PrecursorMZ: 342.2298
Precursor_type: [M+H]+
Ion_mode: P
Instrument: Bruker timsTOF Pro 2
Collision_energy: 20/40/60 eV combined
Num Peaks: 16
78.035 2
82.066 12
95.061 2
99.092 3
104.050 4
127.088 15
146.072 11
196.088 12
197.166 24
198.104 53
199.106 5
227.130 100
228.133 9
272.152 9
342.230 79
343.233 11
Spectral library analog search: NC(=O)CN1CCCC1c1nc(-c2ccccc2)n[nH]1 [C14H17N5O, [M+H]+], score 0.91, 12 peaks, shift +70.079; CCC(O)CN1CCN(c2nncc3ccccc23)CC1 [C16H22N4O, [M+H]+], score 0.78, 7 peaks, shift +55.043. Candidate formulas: C17H32N3O2P (-2.0 ppm), C19H27N5O (+2.8 ppm), C14H27F4N5 (+6.6 ppm); 17 CHNOPSFCl formulas within 10 ppm. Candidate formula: C19H27N5O. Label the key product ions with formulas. 227.130 C13H15N4+; 198.104 C12H12N3+; 197.166 C11H21N2O+. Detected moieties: amide; tertiary amine; benzene ring; pyrrolidine. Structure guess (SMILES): CCC(C)(C)NC(=O)CN1CCCC1c1nc(-c2ccccc2)n[nH]1. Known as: N-(2-methylbutan-2-yl)-2-[2-(3-phenyl-1H-1,2,4-triazol-5-yl)pyrrolidin-1-yl]acetamide.
